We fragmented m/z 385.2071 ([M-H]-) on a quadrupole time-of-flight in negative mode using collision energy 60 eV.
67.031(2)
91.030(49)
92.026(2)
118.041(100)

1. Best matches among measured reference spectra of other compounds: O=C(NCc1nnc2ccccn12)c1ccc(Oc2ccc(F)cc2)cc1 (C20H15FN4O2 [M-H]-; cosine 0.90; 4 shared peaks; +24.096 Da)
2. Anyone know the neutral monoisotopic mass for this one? 386.2140
3. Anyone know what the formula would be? C21H30N4OS
4. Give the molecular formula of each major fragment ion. 118.041 C6H4N3-
5. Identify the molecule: N-[3-(methylsulfanyl)-1-{[1,2,4]triazolo[4,3-a]pyridin-3-yl}propyl]-decahydronaphthalene-2-carboxamide
6. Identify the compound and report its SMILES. CSCCC(NC(=O)C1CCC2CCCCC2C1)c1nnc2ccccn12
